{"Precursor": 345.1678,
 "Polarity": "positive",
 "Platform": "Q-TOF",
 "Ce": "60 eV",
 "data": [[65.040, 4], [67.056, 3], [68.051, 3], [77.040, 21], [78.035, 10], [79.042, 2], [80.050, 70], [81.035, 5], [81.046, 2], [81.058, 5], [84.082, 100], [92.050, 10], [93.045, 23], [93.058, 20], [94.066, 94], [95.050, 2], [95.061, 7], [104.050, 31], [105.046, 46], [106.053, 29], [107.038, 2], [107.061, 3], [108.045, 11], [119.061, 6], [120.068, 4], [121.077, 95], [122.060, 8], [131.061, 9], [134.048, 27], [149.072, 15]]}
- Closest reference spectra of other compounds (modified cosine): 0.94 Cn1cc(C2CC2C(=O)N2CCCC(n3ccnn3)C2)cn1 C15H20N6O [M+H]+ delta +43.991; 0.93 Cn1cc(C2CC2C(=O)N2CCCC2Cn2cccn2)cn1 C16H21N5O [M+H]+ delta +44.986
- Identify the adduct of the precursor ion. [M+H]+
- Neutral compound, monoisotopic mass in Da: 344.1597
- Chemical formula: C16H20N6O3
- Major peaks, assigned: 121.077 C7H9N2+, 94.066 C6H8N+, 84.082 C5H10N+
- Structure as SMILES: Cn1cc(C2CC2C(=O)N2CCCC(n3cc(C(=O)O)nn3)C2)cn1
